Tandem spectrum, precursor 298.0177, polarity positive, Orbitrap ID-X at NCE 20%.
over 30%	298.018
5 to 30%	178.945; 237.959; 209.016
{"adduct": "[M+Na]+", "candidate_formulas": "C13H10ClN3S (+0.3 ppm), C10H13NO4S2 (-0.4 ppm), C9H8F2N3O3P (+4.9 ppm); 20 CHNOPSFCl formulas within 5 ppm", "formula": "C10H13NO4S2", "smiles": "c1(S(=O)(=O)N2CCCC(C(=O)O)C2)cccs1"}
